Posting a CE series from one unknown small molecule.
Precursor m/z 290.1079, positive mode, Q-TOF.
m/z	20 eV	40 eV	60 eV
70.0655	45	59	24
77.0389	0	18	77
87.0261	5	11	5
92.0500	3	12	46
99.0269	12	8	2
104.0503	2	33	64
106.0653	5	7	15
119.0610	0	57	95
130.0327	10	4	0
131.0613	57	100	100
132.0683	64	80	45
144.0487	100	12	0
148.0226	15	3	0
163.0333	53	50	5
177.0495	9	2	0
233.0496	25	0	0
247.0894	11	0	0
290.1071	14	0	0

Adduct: [M+H]+. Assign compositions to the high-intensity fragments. 233.0496 C10H9N4OS+; 144.0487 C6H10NOS+; 130.0327 C5H8NOS+; 77.0389 C6H5+; 70.0655 C4H8N+. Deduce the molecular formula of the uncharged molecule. C13H15N5OS. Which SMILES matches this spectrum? C=CCNC(=O)CSCc1nnnn1-c1ccccc1.
